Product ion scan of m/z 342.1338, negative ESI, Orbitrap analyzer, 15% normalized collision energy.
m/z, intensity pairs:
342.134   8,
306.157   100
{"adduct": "[M+Cl]-", "formula": "C14H21N5O3", "fragments": "306.157 C14H20N5O3-", "neutral_losses": "ClH (hydrogen chloride) to 306.157", "smiles": "CCCC(=O)NCC(=O)Nc1cnc(N2CCOCC2)nc1"}
